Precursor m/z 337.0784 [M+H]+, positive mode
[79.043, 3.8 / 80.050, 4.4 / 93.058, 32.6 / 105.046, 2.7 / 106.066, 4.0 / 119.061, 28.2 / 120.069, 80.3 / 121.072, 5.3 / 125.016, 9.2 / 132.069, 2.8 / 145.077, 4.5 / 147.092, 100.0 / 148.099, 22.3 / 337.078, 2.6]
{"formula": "C16H17ClN2O2S", "rdbe": "9", "smiles": "O=S(=O)(Cc1cccc(Cl)c1)N1CCCC1c1ccncc1", "instrument": "Bruker timsTOF Pro 2", "collision_energy": "40 eV", "ccs": "171.4"}
